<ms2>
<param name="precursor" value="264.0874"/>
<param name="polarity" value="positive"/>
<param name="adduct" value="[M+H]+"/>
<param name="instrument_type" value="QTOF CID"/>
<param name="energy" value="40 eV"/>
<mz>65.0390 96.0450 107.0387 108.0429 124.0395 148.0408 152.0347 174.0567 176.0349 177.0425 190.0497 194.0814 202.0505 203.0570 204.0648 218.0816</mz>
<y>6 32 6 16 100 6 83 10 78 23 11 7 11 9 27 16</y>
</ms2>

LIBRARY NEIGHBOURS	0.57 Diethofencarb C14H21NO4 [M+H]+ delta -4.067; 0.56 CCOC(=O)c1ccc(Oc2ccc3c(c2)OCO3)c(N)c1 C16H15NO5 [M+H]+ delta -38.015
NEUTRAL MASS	263.0794
FORMULA	C13H13NO5
FRAGMENTS	218.0816 C12H12NO3+, 204.0648 C11H10NO3+, 177.0425 C9H7NO3+, 176.0349 C9H6NO3+, 152.0347 C7H6NO3+, 124.0395 C6H6NO2+, 108.0429 C6H6NO+, 96.0450 C5H6NO+
SMILES	CC1(C)CC(=O)N(c2ccc(C(=O)O)c(O)c2)C1=O
